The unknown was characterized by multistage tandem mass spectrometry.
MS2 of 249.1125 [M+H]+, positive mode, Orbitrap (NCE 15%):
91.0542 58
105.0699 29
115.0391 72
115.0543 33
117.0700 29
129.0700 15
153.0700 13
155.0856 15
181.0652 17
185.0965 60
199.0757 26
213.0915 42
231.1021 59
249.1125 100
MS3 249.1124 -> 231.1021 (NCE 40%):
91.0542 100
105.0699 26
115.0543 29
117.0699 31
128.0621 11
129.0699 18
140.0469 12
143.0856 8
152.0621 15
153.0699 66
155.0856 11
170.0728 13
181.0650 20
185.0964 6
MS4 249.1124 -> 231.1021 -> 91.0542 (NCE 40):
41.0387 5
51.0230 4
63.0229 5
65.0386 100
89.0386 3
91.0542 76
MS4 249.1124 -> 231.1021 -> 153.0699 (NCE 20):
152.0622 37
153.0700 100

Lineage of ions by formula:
C14H17O4+ -(H2O)-> C14H15O3+ -(C7H8O3)-> C7H7+
C14H17O4+ -(H2O)-> C14H15O3+ -(C2H6O3)-> C12H9+
What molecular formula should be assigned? C14H16O4
Identify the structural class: Phenylpropanoids and polyketides > Kavalactones
Identify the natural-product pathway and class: Shikimates and Phenylpropanoids; Styrylpyrones; Kavalactones and derivatives
Structure, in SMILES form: O=C1C=C(OC)C(O)C(CCc2ccccc2)O1
Best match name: (+)-Dihydrokawain-5-ol
